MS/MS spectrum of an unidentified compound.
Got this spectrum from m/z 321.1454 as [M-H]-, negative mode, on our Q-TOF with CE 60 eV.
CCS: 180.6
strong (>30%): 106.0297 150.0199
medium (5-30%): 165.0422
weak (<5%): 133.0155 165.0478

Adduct [M-H]- -> M = 321.1454 + 1.0073 = 322.1527 Da
Elemental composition C16H22N2O5 (-0.6 ppm, RDBE 7), picked from 39 formulas within 10 ppm.
Annotated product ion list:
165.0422 C8H7NO3-, loss of C8H14NO2
106.0297 C6H4NO-, loss of C10H17NO4
Correct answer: COC(=O)c1ccc(NC(=O)N(C)C2(CO)CCC2)c(OC)c1 with formula C16H22N2O5
